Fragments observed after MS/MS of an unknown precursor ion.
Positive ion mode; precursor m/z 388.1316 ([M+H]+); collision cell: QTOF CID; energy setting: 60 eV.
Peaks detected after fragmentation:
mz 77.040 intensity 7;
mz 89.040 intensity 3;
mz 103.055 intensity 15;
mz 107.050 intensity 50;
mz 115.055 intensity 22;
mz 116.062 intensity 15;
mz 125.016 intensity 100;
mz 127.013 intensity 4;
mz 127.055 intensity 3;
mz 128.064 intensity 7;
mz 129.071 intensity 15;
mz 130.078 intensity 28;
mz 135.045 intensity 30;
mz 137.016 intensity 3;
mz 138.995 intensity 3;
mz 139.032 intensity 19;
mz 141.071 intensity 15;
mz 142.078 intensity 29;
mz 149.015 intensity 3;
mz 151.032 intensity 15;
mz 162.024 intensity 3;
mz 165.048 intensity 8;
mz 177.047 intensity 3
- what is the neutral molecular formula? C21H22ClNO4
- Proposed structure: CN(Cc1ccc(C(=O)O)cc1)C(=O)C1(c2ccccc2Cl)CCOCC1
